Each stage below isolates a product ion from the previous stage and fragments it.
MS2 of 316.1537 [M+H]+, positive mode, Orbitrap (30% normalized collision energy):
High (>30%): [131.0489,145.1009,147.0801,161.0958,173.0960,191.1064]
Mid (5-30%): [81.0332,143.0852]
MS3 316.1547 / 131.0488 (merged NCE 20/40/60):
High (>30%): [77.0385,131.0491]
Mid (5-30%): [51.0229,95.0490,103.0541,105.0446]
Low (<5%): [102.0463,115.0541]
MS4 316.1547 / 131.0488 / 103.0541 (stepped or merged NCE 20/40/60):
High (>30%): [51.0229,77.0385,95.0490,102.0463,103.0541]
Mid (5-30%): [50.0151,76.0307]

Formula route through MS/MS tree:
C18H22NO4+, minus C9H15NO3 gives C9H7O+, minus CO gives C8H7+
FORMULA: C18H21NO4
SMILES: COc1ccccc1C1(C(=O)NCc2ccco2)CCOCC1
